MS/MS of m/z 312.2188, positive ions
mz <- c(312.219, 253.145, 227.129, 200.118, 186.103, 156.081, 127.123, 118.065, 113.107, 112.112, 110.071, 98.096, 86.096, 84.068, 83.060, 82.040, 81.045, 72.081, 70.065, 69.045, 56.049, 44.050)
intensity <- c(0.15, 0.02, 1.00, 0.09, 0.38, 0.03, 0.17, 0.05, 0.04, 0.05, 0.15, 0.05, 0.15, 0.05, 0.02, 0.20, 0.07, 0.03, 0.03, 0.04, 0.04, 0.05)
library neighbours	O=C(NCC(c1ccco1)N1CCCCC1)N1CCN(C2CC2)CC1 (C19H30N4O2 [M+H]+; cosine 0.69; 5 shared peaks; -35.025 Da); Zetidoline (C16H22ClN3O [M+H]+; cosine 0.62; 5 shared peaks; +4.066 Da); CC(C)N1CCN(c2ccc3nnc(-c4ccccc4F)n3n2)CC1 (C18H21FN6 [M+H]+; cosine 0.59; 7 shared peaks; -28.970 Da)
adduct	[M+H]+
formula	C18H25N5
smiles	c1c(C)cccc1-c1nnc(C)c(N2CCN(CCC)CC2)n1
instrument	Orbitrap ID-X
collision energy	NCE 45%
